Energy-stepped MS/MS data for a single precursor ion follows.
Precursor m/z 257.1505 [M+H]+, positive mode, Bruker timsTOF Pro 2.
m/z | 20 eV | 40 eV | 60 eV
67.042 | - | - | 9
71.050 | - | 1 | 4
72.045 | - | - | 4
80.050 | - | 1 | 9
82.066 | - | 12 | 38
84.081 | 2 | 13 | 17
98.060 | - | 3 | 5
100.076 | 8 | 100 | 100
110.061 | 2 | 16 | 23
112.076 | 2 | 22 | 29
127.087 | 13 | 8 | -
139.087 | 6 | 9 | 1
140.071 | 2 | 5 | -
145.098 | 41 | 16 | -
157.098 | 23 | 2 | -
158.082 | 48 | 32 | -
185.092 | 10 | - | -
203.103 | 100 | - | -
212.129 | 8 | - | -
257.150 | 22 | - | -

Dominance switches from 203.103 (C8H15N2O4+) to 100.076 (C5H10NO+) across the collision energy range.
{"fragments": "203.103 C8H15N2O4+, 185.092 C8H13N2O3+, 158.082 C7H12NO3+, 157.098 C7H13N2O2+, 145.098 C6H13N2O2+, 127.087 C6H11N2O+, 112.076 C6H10NO+, 110.061 C6H8NO+", "formula": "C12H20N2O4", "smiles": "NC(=O)C1(O)CCCN(C(=O)COCC2CC2)C1"}
